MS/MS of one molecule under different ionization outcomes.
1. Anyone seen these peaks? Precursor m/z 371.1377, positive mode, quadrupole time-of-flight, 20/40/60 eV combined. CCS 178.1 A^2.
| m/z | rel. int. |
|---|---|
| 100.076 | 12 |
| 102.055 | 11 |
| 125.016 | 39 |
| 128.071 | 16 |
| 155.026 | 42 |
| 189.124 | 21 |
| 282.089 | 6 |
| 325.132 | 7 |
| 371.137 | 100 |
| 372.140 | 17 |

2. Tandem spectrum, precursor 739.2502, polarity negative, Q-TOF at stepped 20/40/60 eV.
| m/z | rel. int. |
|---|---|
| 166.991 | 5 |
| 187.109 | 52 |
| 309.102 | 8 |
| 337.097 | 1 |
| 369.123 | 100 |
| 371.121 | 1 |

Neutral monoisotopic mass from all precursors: 370.1304 from 371.1377 as [M+H]+; 370.1287 from 739.2502 as [2M-H]-.
Question: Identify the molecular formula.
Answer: C17H23ClN2O5
Question: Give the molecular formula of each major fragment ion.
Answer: from the [M+H]+ precursor, 189.124 C8H17N2O3+; 155.026 C8H8ClO+; 128.071 C6H10NO2+; 125.016 C7H6Cl+; 100.076 C5H10NO+
Question: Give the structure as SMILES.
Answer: COc1ccc(Cl)cc1CC(=O)N1CCOC(CN(C)CC(=O)O)C1
